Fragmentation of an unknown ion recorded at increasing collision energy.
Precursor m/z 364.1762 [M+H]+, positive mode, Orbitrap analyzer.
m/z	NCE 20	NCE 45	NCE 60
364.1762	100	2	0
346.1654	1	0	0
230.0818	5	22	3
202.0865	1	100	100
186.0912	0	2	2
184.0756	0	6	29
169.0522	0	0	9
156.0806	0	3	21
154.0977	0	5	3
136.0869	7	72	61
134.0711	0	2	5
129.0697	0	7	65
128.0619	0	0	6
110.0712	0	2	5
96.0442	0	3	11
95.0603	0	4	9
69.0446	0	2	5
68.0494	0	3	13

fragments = 184.0756 C12H10NO+, 156.0806 C11H10N+, 136.0869 C7H10N3+, 96.0442 C5H6NO+, 68.0494 C4H6N+
formula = C20H21N5O2
smiles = Cc1cccc(Oc2ccc(C(=O)NC3CCc4nnc(C)n4C3)nc2)c1
